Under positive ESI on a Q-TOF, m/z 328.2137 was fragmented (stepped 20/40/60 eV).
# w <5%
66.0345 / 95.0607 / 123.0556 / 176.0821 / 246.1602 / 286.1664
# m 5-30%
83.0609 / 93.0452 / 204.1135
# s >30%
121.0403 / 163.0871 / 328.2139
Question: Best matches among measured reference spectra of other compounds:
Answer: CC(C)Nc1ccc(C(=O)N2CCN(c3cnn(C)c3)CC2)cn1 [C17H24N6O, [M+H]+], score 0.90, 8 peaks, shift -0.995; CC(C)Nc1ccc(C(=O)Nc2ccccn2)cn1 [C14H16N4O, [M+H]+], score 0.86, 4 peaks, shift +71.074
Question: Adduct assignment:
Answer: [M+H]+
Question: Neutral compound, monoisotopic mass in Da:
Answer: 327.2059
Question: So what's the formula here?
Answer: C18H25N5O
Question: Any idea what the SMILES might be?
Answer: CC(C)Nc1ccc(C(=O)N2CCCCC2c2ccnn2C)cn1
